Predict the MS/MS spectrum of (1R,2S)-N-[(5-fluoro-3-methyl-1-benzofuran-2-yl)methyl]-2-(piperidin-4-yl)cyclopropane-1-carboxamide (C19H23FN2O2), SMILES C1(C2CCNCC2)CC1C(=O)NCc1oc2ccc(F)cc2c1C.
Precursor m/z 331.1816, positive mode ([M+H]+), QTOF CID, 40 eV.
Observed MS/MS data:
# intense
163.0564
# moderate
152.1078
# faint
115.0547, 135.0612
